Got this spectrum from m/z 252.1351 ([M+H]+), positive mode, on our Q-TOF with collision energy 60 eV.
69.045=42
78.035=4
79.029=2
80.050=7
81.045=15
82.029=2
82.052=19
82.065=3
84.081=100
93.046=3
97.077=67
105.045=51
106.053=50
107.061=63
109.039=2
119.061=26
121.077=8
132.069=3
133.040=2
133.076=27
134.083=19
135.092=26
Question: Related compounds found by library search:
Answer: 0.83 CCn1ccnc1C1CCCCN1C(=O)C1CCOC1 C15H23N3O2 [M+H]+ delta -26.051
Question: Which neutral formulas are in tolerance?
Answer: C10H22NO4P (-3.3 ppm), C12H17N3O3 (+3.3 ppm), C10H14FN7 (-6.6 ppm), C7H18ClN7O (+6.7 ppm); 8 CHNOPSFCl formulas within 10 ppm
Question: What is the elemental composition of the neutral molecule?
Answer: C12H17N3O3
Question: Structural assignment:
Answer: CCN1C(=O)CC(C(=O)O)C1c1nccn1CC
